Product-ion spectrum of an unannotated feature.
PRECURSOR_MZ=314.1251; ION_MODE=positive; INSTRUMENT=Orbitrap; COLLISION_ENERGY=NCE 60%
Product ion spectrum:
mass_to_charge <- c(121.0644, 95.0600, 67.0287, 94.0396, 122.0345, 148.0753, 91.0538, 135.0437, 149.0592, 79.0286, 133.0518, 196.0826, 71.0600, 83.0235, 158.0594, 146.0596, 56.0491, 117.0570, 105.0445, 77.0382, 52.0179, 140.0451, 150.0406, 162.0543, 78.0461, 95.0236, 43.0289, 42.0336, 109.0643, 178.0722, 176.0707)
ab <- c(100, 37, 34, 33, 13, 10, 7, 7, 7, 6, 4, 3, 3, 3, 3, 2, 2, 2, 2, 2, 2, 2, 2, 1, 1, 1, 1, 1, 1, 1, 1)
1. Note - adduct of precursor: [M+H]+
2. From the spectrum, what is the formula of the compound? C15H15N5O3
3. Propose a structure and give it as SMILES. CCn1nnc2c(=O)n(CC(=O)c3ccc(OC)cc3)cnc21
